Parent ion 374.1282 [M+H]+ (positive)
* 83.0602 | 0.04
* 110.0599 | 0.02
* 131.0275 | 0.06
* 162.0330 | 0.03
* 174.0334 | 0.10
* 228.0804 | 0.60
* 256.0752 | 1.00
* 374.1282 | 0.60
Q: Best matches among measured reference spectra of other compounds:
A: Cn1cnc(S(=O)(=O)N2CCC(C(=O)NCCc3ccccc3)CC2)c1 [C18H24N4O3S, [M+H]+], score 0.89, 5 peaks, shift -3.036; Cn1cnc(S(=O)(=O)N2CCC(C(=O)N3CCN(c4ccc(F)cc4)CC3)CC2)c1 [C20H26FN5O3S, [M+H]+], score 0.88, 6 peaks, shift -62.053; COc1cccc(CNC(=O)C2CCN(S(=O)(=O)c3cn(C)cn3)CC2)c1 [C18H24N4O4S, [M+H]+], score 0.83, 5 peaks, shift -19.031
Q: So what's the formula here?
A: C17H19N5O3S
Q: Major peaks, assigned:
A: 256.0752 C10H14N3O3S+, 228.0804 C9H14N3O2S+, 174.0334 C5H8N3O2S+
Q: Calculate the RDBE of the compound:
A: 11
Q: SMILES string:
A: Cn1cnc(S(=O)(=O)N2CCC(C(=O)Nc3cccc(C#N)c3)CC2)c1
Q: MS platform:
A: Orbitrap ID-X
Q: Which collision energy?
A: 20% (normalized)
